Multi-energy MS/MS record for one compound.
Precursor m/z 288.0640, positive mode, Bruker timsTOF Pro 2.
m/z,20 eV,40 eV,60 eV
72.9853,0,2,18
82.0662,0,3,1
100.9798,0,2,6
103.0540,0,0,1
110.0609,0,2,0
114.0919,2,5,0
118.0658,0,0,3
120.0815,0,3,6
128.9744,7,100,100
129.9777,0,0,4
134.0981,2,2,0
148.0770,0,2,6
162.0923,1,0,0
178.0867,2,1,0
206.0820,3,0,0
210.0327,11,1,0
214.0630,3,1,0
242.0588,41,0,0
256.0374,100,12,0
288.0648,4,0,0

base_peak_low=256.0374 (C11H11ClNO4+); base_peak_high=128.9744 (C5H2ClO2+)
- Ion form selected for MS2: [M+H]+
- Major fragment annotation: 256.0374 C11H11ClNO4+; 242.0588 C11H13ClNO3+; 210.0327 C10H9ClNO2+; 128.9744 C5H2ClO2+; 72.9853 C3H2Cl+
- So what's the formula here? C12H14ClNO5
- Please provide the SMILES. COCC1(C(=O)O)CCCN1C(=O)c1ccc(Cl)o1
